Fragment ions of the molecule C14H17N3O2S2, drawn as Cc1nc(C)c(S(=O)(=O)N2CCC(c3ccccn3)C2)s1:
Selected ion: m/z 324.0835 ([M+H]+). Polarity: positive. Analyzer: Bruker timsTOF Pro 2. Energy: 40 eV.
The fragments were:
| m/z | rel. int. | ion |
|---|---|---|
| 211.054 | 47 | C9H11N2O2S+ |
| 175.984 | 30 | C5H6NO2S2+ |
| 147.093 | 100 | C9H11N2+ |
| 132.081 | 5 | C9H10N+ |
| 132.069 | 3 | C8H8N2+ |
| 130.066 | 4 | C9H8N+ |
| 120.082 | 30 | C8H10N+ |
| 119.064 | 26 |  |
| 118.066 | 94 | C8H8N+ |
| 117.058 | 8 | C8H7N+ |
| 112.022 | 10 | C5H6NS+ |
| 106.066 | 81 | C7H8N+ |
| 93.058 | 3 | C6H7N+ |
| 92.050 | 4 | C6H6N+ |
| 80.051 | 9 | C5H6N+ |
| 70.996 | 3 |  |
Collision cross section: 170.2
